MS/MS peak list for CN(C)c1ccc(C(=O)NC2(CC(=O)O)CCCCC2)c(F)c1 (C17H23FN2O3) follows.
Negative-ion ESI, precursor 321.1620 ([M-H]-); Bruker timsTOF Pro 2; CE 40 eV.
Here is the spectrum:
5–30 %	181.0779; 321.1619
> 30 %	118.0656; 138.0727
Ion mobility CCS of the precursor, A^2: 186.1
